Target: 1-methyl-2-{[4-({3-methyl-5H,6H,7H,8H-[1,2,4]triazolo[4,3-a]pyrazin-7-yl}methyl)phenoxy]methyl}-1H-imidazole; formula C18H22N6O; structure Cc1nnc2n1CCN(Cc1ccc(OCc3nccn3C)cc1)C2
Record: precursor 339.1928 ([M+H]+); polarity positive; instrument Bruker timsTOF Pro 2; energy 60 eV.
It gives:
major, above 30% of base peak:
95.0614; 96.0688; 110.0721; 111.0800
moderate, 5-30%:
81.0460; 91.0551; 107.0497; 137.0832; 201.1034
minor, below 5%:
97.0641; 119.0503; 123.0672; 151.0989; 186.0790
